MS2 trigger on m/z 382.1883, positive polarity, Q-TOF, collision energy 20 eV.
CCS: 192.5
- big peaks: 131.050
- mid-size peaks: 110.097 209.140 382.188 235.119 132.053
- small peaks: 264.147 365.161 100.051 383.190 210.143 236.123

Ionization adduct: [M+H]+. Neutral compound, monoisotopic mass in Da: 381.1801. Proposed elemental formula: C20H23N5O3. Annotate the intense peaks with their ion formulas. 264.147 C12H18N5O2+, 235.119 C11H15N4O2+, 209.140 C10H17N4O+, 131.050 C9H7O+, 110.097 C7H12N+. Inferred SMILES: n1[nH]c(=O)n(C)c1C1C(C2CC2)CCN1C(=O)NCc1cc2ccccc2o1.
